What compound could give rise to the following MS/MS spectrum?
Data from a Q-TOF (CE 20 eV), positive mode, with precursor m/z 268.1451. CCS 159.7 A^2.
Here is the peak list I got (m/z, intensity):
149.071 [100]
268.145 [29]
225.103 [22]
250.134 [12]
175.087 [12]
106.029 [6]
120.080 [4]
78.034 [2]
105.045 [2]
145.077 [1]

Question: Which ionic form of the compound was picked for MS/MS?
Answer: [M+H]+
Question: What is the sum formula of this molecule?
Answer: C16H17N3O
Question: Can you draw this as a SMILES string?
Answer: O=C(c1ccccn1)N1CCN(c2ccccc2)CC1
